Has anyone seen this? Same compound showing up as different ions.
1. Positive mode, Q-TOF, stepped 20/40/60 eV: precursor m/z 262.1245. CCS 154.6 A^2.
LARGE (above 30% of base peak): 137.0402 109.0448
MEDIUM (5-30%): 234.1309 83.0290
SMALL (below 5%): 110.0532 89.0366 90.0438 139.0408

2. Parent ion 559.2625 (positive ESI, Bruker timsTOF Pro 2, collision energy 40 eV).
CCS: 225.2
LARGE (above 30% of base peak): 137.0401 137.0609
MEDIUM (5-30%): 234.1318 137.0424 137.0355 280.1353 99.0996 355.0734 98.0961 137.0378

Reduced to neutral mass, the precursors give 279.1278 from 262.1245 as [M+H-H2O]+; 279.1276 from 559.2625 as [2M+H]+.
Molecular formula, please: C15H18FNO3
Major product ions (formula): from the [M+H-H2O]+ precursor, 234.1309 C14H17FNO+, 137.0402 C8H6FO+, 109.0448 C7H6F+
Proposed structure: Cc1cc(F)ccc1C(=O)N1CCCC(C)C1C(=O)O
Compound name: 1-(4-fluoro-2-methylbenzoyl)-3-methylpiperidine-2-carboxylic acid
